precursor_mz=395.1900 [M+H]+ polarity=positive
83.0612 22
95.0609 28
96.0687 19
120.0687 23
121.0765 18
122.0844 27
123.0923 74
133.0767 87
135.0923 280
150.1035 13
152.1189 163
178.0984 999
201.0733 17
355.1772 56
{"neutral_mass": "394.1816", "candidate_formulas": "C22H32ClO2P (-0.3 ppm), C14H22N10O4 (+0.4 ppm), C19H24F2N4O3 (+2.7 ppm), C12H27FN10S2 (-4.7 ppm); 95 CHNOPSFCl formulas within 10 ppm", "formula": "C19H24F2N4O3", "fragments": "355.1772 C19H23N4O3+", "groups": "methoxy, urea, benzene ring, pyrrolidine, imidazole", "smiles": "c1(C2CCN(C(=O)NCCc3ccc(OC)c(OC(F)F)c3)C2)nccn1C", "instrument": "Bruker timsTOF Pro 2", "collision_energy": "40 eV", "ccs": "178.1"}
